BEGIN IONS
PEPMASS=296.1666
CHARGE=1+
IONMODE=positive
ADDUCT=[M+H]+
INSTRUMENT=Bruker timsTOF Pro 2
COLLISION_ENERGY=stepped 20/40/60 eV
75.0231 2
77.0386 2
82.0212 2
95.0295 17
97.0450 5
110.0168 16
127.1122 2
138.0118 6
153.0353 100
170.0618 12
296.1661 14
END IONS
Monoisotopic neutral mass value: 295.1584. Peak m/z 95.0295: C6H4F+. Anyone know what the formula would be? C16H22FNO3. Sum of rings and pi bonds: 6. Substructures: amide; methoxy; benzene ring; aryl fluoride. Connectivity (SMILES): CCC(NC(=O)c1cc(F)ccc1OC)C1CCOCC1. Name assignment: 5-fluoro-2-methoxy-N-[1-(oxan-4-yl)propyl]benzamide.
